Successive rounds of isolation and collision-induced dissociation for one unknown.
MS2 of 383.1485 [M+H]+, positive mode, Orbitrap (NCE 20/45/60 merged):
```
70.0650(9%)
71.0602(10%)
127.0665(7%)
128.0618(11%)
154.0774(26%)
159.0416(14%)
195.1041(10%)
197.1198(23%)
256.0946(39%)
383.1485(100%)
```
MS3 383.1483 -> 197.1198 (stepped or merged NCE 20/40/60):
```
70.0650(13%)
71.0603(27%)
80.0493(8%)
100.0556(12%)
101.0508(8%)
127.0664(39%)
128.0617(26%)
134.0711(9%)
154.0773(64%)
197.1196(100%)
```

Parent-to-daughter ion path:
C18H19F4N4O+ -(C9H5F3O)-> C9H14FN4+
1. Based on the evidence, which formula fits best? C18H18F4N4O
2. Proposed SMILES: Cc1ncnc(N2CCN(C(=O)Cc3cccc(C(F)(F)F)c3)CC2)c1F
